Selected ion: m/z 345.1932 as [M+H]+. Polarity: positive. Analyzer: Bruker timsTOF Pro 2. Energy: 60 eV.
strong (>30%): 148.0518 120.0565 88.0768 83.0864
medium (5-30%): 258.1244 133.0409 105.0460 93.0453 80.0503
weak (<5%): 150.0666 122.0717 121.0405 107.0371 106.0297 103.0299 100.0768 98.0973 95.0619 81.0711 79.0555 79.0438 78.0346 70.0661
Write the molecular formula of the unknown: C18H24N4O3
Note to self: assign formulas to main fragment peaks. 258.1244 C14H16N3O2+; 148.0518 C7H6N3O+; 133.0409 C7H5N2O+; 120.0565 C6H6N3+; 105.0460 C6H5N2+; 93.0453 C5H5N2+; 88.0768 C4H10NO+; 83.0864 C6H11+
What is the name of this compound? 3-(5-cyclohexyl-1,2,4-oxadiazol-3-yl)-5-[(morpholin-4-yl)methyl]-1,2-dihydropyridin-2-one
Q: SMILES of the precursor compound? c1(-c2cc(CN3CCOCC3)c[nH]c2=O)noc(C2CCCCC2)n1
